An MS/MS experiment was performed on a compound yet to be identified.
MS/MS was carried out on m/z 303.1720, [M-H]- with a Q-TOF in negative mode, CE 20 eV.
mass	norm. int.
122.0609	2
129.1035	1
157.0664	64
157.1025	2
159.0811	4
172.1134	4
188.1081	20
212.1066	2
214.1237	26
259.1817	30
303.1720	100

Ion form [M-H]-; neutral M computed as 303.1720 + 1.0073 = 304.1793.
There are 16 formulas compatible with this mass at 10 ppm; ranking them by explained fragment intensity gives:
C17H24N2O3 +1.9 ppm, 100%
C10H21FN8O2 +7.0 ppm, 100%
C11H25N6O2P +5.3 ppm, 58%
C12H24F4N2O2 +6.2 ppm, 38%
Candidate C17H24N2O3 preferred (+1.9 ppm, RDBE 7); candidates such as C10H21FN8O2 achieve the same coverage only with more heteroatom kinds.
Reading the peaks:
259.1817 C16H23N2O-, loss of carbon dioxide (CO2)
214.1237 C14H16NO-, loss of C3H7NO2
188.1081 C12H14NO-, loss of C5H9NO2
172.1134 C12H14N-, loss of C5H9NO3
159.0811 C11H11O-, loss of C6H12N2O2
157.0664 C11H9O-, loss of C6H14N2O2
Bond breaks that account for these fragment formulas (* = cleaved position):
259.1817 *CN(CCN(C)C)C(=O)C1CC1c1ccccc1C
214.1237 *CCN(C*)C(=O)C1CC1c1ccccc1C
159.0811 *C(=O)C1CC1c1ccccc1C
157.0664 *C(=O)C1CC1c1ccccc1C
Conclusion: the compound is Cc1ccccc1C1CC1C(=O)N(CCN(C)C)CC(=O)O, formula C17H24N2O3.
